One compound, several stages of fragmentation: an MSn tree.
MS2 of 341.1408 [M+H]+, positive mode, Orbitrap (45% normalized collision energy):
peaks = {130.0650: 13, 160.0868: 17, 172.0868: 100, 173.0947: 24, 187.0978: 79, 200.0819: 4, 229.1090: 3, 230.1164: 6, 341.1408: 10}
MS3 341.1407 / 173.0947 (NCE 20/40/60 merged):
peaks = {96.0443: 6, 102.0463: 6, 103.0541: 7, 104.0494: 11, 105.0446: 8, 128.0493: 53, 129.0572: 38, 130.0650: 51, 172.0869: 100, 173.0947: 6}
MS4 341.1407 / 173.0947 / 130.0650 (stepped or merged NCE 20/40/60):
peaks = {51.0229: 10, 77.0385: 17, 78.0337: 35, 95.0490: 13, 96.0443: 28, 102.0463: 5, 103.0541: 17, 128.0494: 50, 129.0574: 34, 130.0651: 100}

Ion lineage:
C18H18FN4O2+, minus C8H7FNO2 gives C10H11N3+, minus CH3N2 gives C9H8N+
Formula	C18H17FN4O2
Smiles	Cn1nc(-c2ccccn2)cc1CNC(=O)COc1ccccc1F
